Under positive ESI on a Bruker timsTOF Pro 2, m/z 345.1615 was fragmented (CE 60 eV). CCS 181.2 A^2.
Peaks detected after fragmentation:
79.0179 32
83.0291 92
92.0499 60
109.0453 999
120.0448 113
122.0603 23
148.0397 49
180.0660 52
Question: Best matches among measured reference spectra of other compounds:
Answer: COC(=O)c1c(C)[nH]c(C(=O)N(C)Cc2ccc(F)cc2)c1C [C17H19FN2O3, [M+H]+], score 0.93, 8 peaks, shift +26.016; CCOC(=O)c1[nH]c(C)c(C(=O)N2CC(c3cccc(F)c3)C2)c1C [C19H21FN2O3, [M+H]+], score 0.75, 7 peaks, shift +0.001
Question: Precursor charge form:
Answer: [M+H]+
Question: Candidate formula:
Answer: C19H21FN2O3
Question: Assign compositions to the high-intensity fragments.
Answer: 120.0448 C7H6NO+; 109.0453 C7H6F+; 92.0499 C6H6N+
Question: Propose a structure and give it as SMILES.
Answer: COC(=O)c1c(C)[nH]c(C(=O)N(Cc2ccccc2F)C2CC2)c1C
